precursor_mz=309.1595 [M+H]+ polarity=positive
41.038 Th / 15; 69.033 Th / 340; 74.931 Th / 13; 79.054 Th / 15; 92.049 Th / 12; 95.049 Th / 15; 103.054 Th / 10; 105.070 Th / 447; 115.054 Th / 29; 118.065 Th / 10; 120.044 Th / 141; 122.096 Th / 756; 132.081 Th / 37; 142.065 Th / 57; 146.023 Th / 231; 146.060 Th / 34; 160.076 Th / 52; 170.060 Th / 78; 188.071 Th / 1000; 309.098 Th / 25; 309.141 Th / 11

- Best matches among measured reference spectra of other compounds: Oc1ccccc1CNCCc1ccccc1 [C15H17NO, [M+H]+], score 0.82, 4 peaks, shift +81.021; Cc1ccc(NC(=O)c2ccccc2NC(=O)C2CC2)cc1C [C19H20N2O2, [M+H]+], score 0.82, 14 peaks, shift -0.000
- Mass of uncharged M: 308.1525
- Formulas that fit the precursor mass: C11H21F5N2O2 (-0.3 ppm), C19H20N2O2 (-0.8 ppm), C14H23F3N2S (-3.8 ppm); 14 CHNOPSFCl formulas within 5 ppm
- Molecular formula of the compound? C19H20N2O2
- Instrument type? Orbitrap ID-X
- Collision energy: merged NCE 15/20/60
